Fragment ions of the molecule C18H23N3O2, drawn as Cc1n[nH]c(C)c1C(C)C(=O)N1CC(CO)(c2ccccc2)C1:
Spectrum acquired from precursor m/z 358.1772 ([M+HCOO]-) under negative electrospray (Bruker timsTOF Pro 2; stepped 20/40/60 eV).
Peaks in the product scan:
tall [over 30%]:
312.1705 [C18H22N3O2-]; 282.1615 [C17H20N3O-]
medium [5 to 30%]:
149.0737
short [up to 5%]:
153.0655; 149.0595
